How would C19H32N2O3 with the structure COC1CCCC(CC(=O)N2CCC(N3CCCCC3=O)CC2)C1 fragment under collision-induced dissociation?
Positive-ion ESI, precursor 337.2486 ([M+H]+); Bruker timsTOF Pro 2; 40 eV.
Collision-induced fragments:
TALL [>30%]:
84.082 95.086 183.150
MEDIUM [5-30%]:
79.055 81.071 100.076 123.081 138.092 166.123 209.129 305.223
SHORT [<5%]:
67.055 82.066 105.070 181.098 206.154
Ion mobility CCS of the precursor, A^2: 183.3
